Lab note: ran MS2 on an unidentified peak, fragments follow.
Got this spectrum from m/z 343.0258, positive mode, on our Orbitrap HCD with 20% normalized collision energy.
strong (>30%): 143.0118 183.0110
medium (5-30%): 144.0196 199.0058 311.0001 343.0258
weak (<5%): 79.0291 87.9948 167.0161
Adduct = [M+H]+
Neutral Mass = 342.0190
Precursor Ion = C12H12ClN4O4S+
Neutral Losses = CH4O (methanol) to 311.0001
Formula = C12H11ClN4O4S
Rdbe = 9
Smiles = c1cc(Cl)nnc1NNS(=O)(=O)c1ccccc1C(=O)OC
